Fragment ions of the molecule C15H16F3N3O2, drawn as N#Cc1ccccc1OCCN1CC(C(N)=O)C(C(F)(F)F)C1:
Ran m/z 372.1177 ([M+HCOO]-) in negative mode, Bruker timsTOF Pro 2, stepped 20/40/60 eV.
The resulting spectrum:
>30%	118.030 [C7H4NO-], 286.101, 306.104 [C15H14F2N3O2-]
5-30%	92.014 [C5H2NO-], 306.111
<5%	112.019 [C8H2N-], 90.033 [C6H4N-]
